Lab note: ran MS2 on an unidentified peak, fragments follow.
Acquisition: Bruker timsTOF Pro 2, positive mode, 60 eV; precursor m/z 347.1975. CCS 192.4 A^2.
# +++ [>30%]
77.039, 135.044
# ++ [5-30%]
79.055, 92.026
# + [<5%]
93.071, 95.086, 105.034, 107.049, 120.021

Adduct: [M+H]+
Formula: C19H26N2O4
Smiles: COc1ccccc1C(=O)NCC(=O)NC1CCOC2(CCCC2)C1
